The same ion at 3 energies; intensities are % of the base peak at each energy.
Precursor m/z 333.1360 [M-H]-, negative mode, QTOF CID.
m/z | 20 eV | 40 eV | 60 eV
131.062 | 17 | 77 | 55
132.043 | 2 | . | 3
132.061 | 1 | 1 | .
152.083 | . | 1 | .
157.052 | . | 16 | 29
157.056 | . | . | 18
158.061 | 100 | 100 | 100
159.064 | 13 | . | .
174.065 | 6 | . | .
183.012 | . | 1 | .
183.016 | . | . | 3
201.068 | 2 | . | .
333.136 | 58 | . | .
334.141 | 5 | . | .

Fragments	158.061 C10H8NO-, 131.062 C8H7N2-
Formula	C19H18N4O2
Smiles	C(=O)(NC(C)c1ccc2c(c1)CC(=O)N2)c1cnc2ccc(C)cn12
